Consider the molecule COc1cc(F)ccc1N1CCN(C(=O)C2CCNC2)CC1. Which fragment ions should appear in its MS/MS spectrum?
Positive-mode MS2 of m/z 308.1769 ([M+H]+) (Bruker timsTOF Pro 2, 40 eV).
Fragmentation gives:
98.0605|26 = C5H8NO+
136.0566|12 = C8H7FN+
154.0669|10 = C8H9FNO+
168.0829|55 = C9H11FNO+
208.1024|16 = C11H13FN2O+
209.1093|31 = C11H14FN2O+
211.1249|100 = C11H16FN2O+
279.1509|39 = C15H20FN2O2+
Ion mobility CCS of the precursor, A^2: 180.5
